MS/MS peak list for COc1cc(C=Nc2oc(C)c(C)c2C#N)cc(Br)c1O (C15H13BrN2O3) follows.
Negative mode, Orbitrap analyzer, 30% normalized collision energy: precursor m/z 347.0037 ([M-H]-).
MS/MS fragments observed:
strong (>30%): 78.9180 [Br-]
medium (5-30%): 233.0373 331.9785 [C14H9BrN2O3-] 347.0018 [C15H12BrN2O3-]
